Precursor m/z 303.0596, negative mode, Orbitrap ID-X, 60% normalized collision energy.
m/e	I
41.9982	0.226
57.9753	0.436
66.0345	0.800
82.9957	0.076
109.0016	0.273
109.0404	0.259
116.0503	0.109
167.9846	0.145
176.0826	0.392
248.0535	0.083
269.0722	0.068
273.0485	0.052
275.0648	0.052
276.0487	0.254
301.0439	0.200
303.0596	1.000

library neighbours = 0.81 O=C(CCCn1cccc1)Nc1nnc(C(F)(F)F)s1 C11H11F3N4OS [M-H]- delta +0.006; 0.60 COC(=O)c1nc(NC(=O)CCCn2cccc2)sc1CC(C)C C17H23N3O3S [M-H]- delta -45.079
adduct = [M-H]-
neutral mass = 304.0670
candidate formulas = C18H12N2OS (-0.5 ppm), C11H22Cl2O3S (+0.7 ppm), C8H21N2O4PS2 (-3.8 ppm); 31 CHNOPSFCl formulas within 5 ppm
formula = C18H12N2OS
precursor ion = C18H11N2OS-
fragments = 276.0487 C17H10NOS-; 248.0535 C16H10NS-; 41.9982 CNO-
rdbe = 14
groups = nitrile; benzene ring; pyridine; thiophene
smiles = N#Cc1c(-c2cccs2)c2c([nH]c1=O)-c1ccccc1CC2
